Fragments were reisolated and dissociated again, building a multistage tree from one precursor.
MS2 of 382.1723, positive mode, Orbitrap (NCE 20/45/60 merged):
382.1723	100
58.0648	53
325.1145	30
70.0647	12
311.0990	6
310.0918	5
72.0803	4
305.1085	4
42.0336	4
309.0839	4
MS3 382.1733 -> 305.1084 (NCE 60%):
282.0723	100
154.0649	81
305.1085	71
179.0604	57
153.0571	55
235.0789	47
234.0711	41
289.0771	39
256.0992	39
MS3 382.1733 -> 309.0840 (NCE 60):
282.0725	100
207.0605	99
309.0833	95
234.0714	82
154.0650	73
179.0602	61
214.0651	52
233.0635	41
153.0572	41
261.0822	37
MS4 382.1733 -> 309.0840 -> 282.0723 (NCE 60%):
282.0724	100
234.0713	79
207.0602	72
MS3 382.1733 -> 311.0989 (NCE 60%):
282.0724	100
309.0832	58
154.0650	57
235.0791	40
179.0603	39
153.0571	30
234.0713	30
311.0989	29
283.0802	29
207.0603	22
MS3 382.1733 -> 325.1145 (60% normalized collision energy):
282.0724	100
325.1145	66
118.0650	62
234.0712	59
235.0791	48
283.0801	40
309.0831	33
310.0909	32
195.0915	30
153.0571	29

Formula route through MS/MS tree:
C22H22F2N3O+ -(C3H8FN)-> C19H14FN2O+
C22H22F2N3O+ -(C4H11N)-> C18H11F2N2O+ -(CHN)-> C17H10F2NO+
C22H22F2N3O+ -(C4H9N)-> C18H13F2N2O+
C22H22F2N3O+ -(C3H7N)-> C19H15F2N2O+
Q: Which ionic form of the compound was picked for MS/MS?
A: [M+H]+
Q: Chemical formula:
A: C22H21F2N3O
Q: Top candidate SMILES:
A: CN1CCN(c2ccc(-c3ccncc3-c3cc(F)c(O)c(F)c3)cc2)CC1
